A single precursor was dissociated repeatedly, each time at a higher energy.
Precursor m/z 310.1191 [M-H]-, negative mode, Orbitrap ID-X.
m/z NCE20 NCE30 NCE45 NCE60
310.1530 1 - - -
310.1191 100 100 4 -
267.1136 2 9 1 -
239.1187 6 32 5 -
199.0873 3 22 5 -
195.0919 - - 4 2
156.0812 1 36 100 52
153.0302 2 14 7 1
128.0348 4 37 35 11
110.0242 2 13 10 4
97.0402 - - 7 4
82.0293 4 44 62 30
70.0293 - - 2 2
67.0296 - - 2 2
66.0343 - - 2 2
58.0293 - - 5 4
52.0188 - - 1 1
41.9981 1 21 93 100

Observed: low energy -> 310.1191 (C17H16N3O3-) base peak; high energy -> 41.9981 (CNO-) base peak.
1. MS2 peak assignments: 239.1187 C15H15N2O-, 199.0873 C12H11N2O-, 156.0812 C11H10N-, 153.0302 C6H5N2O3-, 110.0242 C5H4NO2-, 82.0293 C4H4NO-, 41.9981 CNO-
2. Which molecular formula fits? C17H17N3O3
3. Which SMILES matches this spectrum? Cc1ccc2nc(C)cc(C(=O)NC3CCC(=O)NC3=O)c2c1
